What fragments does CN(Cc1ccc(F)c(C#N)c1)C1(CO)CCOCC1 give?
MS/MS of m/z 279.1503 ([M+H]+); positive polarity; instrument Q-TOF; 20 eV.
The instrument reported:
279.1514: 151 C15H20FN2O2+, 165.0828: 999 C9H10FN2+, 134.0406: 371 C8H5FN+, 115.0758: 235 C6H11O2+, 97.0654: 326 C6H9O+, 79.0549: 21
CCS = 166.5
